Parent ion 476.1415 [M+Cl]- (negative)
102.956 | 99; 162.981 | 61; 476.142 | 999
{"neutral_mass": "441.1722", "candidate_formulas": "C23H27N3O4S (-0.3 ppm), C13H25F2N9O4S (+0.6 ppm), C23H24FN3O5 (+4.8 ppm); 94 CHNOPSFCl formulas within 5 ppm", "formula": "C23H27N3O4S", "precursor_ion": "C23H27ClN3O4S-", "smiles": "CCNC(=O)C1Cc2ccccc2N1C(=O)c1ccc(S(=O)(=O)N2CCCCC2)cc1", "instrument": "Orbitrap ID-X", "collision_energy": "merged NCE 15/20/60"}
